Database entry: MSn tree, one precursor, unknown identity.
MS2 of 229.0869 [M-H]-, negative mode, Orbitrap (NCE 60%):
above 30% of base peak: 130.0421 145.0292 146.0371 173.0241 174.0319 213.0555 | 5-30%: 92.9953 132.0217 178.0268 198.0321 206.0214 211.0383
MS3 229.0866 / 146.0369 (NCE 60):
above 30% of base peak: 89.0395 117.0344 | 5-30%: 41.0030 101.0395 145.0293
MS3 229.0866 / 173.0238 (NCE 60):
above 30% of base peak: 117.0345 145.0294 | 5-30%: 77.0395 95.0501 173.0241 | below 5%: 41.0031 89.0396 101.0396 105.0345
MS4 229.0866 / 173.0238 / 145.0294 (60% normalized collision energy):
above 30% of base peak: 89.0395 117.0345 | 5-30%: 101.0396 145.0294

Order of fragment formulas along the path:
C14H13O3-, minus C5H7O gives C9H6O2-
C14H13O3-, minus C4H8 gives C10H5O3-, minus CO gives C9H5O2-
1. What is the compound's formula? C14H14O3
2. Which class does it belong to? Coumarins and derivatives / Hydroxycoumarins
3. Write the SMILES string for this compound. CC(C)=CCc1cc2ccc(=O)oc2cc1O
4. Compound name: Demethylsuberosin
